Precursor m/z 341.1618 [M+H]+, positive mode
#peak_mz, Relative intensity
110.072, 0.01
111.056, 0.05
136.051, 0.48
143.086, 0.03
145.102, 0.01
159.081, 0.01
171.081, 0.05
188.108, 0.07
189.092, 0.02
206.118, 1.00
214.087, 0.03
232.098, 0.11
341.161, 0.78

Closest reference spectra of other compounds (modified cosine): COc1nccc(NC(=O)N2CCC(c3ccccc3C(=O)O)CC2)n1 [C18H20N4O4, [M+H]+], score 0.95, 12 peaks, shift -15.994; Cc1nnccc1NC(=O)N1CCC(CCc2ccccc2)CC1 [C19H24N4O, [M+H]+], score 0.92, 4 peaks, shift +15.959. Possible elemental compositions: C16H25N2O4P (-2.0 ppm), C18H20N4O3 (+2.9 ppm), C15H24N4O3S (-7.0 ppm); 48 CHNOPSFCl formulas within 10 ppm. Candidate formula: C18H20N4O3. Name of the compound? 2-{1-[(3-methylpyridazin-4-yl)carbamoyl]piperidin-4-yl}benzoic acid. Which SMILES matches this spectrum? Cc1nnccc1NC(=O)N1CCC(c2ccccc2C(=O)O)CC1. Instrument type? Bruker timsTOF Pro 2. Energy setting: 20 eV. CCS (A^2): 187.9.
